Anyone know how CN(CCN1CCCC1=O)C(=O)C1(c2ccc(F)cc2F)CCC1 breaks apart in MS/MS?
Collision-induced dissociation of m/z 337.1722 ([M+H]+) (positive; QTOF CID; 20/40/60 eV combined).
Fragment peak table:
m/z,相対強度,帰属
112.0763,15,C6H10NO+
119.0298,6,
125.1079,100,C7H13N2+
127.0359,74,C7H5F2+
139.0361,29,C8H5F2+
167.0674,88,C10H9F2+
252.1202,5,C14H16F2NO+
337.1727,14,C18H23F2N2O2+
